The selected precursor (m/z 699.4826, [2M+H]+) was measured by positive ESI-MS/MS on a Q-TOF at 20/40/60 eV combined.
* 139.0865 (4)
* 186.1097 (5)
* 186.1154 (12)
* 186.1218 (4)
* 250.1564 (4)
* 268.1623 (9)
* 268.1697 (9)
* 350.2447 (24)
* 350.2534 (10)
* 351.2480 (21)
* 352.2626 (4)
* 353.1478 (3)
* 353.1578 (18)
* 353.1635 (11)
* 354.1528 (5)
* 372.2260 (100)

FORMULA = C19H31N3O3
SMILES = CCC(OC1CCCCC1)C(=O)N1CCOC(C)(c2cnn(C)c2)C1
